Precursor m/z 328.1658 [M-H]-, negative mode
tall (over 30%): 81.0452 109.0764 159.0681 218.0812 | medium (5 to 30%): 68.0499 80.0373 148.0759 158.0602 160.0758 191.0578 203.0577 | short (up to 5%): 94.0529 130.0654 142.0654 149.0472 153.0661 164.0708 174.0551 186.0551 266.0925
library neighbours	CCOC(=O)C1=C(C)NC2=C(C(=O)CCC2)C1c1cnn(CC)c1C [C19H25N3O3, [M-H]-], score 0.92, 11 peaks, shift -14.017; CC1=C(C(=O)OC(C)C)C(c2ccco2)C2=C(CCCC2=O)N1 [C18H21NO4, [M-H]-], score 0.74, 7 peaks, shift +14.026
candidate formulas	C13H24ClN7O (0.0 ppm), C10H27N5O5S (-0.6 ppm), C18H23N3O3 (-2.6 ppm), C11H28N3O6P (+4.6 ppm); 17 CHNOPSFCl formulas within 5 ppm
formula	C18H23N3O3
fragments	218.0812 C12H12NO3-; 203.0577 C11H9NO3-; 159.0681 C10H9NO-; 109.0764 C6H9N2-; 81.0452 C4H5N2-
rdbe	9
smiles	C(C)n1cc(C2C(C(=O)OC)=C(C)NC3=C2C(=O)CCC3)c(C)n1
instrument	Orbitrap ID-X
collision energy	NCE 60
